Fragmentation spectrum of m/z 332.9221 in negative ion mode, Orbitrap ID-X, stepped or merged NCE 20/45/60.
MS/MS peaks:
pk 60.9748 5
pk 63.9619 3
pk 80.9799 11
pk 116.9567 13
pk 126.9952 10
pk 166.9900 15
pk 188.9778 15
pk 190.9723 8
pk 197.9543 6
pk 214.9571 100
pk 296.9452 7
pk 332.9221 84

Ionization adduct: [M-H]-. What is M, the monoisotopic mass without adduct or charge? 333.9292. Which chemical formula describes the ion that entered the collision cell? C12H7Cl2O3S2-. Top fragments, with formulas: 214.9571 C8H4ClO3S-; 188.9778 C7H6ClO2S-; 116.9567 C4H2ClS-. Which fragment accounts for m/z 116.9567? C4H2ClS-. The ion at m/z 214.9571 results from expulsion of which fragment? C4H3ClS. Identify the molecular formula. C12H8Cl2O3S2. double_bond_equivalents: 8. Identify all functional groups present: ketone; benzene ring; thiophene; aryl chloride. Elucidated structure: c1cc(S(=O)(=O)CC(=O)c2ccc(Cl)s2)ccc1Cl.
